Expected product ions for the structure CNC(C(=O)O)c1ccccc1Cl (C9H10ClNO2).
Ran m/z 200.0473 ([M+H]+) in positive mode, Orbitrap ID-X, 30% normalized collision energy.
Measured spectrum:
42.0339 3 C2H4N+
77.0386 3 C6H5+
95.0491 5
113.0152 28 C6H6Cl+
141.0102 69 C7H6ClO+
154.0418 100 C8H9ClN+
169.0051 54 C8H6ClO2+
200.0472 2 C9H11ClNO2+
